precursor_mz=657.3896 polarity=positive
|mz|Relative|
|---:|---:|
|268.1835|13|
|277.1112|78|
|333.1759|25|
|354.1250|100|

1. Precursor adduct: [2M+Na]+
2. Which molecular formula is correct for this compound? C19H27NO3
3. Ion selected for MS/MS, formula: C38H54N2NaO6+
4. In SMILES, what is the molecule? COc1cc(C2(C(=O)NC3CCOCC3)CCCC2)ccc1C
5. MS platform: Bruker timsTOF Pro 2
6. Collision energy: 40/60 eV combined
7. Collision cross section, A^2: 247.8
